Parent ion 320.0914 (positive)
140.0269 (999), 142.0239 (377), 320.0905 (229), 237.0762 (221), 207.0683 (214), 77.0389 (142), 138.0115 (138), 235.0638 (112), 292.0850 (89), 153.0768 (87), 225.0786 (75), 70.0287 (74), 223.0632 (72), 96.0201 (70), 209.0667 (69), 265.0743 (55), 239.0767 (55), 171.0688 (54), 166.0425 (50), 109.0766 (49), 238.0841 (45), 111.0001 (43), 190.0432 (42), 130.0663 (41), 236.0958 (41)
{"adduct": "[M+H]+", "candidate_formulas": "C14H14ClN5O2 (+1.6 ppm), C12H10FN7O3 (+3.8 ppm), C11H20ClF2NO3S (+6.5 ppm), C11H17F4NO3S (-7.5 ppm); 67 CHNOPSFCl formulas within 10 ppm", "formula": "C14H14ClN5O2", "smiles": "CN(C(=O)c1c[nH]nn1)C1CCN(c2ccccc2Cl)C1=O", "name": "N-[1-(2-chlorophenyl)-2-oxopyrrolidin-3-yl]-N-methyl-1H-1,2,3-triazole-4-carboxamide", "instrument": "Bruker timsTOF Pro 2", "collision_energy": "20/40/60 eV combined", "ccs": "169.5"}
